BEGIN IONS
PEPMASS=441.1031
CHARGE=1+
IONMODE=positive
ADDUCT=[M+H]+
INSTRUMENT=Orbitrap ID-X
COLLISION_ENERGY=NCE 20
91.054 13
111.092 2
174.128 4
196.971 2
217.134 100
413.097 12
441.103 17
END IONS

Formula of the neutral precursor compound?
C20H21BrN6O
Deduced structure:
O=C(NC1CCN(Cc2ccccc2)CC1)c1nnn(-c2ccc(Br)cc2)n1
